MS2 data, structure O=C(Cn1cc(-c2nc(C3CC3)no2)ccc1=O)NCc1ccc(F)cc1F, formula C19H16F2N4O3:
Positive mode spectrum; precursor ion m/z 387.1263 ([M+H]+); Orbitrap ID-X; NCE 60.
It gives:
Large: 105.0443 [C6H5N2+],106.0283 [C6H4NO+],133.0392 [C7H5N2O+],188.0816 [C10H10N3O+],216.0766 [C11H10N3O2+]
Medium: 53.0019 [C3HO+],78.0334 [C5H4N+],122.0232,127.0350 [C7H5F2+],147.0185 [C7H3N2O2+],159.0549,176.0452 [C8H6N3O2+]
